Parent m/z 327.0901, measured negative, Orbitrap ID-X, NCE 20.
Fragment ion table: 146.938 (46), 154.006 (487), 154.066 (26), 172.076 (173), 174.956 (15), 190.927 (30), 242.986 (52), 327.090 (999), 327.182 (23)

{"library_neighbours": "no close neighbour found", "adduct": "[M-H]-", "formula": "C18H17ClN2O2", "fragments": "172.076 C11H10NO-, 154.006 C7H5ClNO-", "smiles": "O=C(NC(CO)Cc1c[nH]c2ccccc12)c1ccc(Cl)cc1"}
